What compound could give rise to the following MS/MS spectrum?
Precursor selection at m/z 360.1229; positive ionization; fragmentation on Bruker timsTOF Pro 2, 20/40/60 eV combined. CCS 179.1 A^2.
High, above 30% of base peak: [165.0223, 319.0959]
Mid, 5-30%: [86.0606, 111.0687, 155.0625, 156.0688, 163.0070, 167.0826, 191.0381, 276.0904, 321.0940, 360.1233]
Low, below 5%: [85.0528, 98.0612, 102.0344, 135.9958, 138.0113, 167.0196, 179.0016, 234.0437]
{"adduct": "[M+H]+", "neutral_losses": "C2H3N (acetonitrile) to 319.0959", "formula": "C17H18ClN5O2", "smiles": "Cc1noc(C2COCCN2C2CN(c3cccc(Cl)c3C#N)C2)n1", "name": "2-chloro-6-{3-[3-(3-methyl-1,2,4-oxadiazol-5-yl)morpholin-4-yl]azetidin-1-yl}benzonitrile"}
